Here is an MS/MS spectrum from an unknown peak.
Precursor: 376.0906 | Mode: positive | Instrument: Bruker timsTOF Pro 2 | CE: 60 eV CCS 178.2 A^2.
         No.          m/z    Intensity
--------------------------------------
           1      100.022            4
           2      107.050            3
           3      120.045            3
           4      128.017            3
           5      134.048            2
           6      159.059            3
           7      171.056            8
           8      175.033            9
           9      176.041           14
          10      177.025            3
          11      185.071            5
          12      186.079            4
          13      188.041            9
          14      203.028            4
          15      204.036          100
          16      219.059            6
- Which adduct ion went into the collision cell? [M+H]+
- MolecularFormula: C16H17N5O2S2
- Can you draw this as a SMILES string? COc1ccccc1N(C(C)=O)c1nc(CSc2nncn2C)cs1
